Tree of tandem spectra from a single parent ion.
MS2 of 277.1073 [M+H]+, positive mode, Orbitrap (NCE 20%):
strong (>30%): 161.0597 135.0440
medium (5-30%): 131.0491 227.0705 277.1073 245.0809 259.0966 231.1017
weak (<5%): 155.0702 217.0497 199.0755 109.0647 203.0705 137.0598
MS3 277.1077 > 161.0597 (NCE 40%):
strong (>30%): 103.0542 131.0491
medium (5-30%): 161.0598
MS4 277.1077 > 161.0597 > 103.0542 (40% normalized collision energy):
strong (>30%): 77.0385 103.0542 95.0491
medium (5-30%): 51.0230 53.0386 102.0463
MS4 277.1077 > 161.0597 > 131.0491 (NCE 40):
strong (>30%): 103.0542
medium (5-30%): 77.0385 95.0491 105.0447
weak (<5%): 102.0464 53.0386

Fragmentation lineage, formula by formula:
C15H17O5+ -(C5H8O3)-> C10H9O2+ -(C2H2O2)-> C8H7+
C15H17O5+ -(C5H8O3)-> C10H9O2+ -(CH2O)-> C9H7O+
{"formula": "C15H16O5", "class": "Phenylpropanoids and polyketides / Kavalactones", "np_class": "Shikimates and Phenylpropanoids / Styrylpyrones / Kavalactones and derivatives", "smiles": "C(Cc1ccc2c(c1)OCO2)C1CC(OC)=CC(=O)O1", "name": "Dihydromethysticin"}
